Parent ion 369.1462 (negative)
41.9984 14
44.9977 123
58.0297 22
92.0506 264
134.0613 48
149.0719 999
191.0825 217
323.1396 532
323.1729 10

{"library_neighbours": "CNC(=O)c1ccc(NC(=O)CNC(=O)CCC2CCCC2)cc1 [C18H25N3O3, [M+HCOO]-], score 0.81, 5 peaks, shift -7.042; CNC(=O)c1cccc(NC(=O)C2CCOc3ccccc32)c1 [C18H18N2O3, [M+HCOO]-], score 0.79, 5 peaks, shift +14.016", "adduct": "[M+HCOO]-", "formula": "C19H20N2O3", "groups": "amide; benzene ring", "smiles": "CNC(=O)c1cccc(NC(=O)CC2OCCc3ccccc32)c1", "instrument": "Orbitrap ID-X, MSn scans merged into one pseudo-MS2", "collision_energy": "NCE 15/20/40/60 merged"}
